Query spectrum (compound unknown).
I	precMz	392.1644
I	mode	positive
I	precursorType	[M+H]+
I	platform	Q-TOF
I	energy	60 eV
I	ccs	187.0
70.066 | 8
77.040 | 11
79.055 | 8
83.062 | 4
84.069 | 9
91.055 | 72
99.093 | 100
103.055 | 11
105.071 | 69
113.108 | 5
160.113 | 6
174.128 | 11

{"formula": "C19H25N3O4S", "groups": "amide, tertiary amine, sulfonamide, benzene ring, piperazine, furan", "smiles": "CC(CCN1CCN(S(=O)(=O)c2ccc(C(N)=O)o2)CC1)c1ccccc1"}
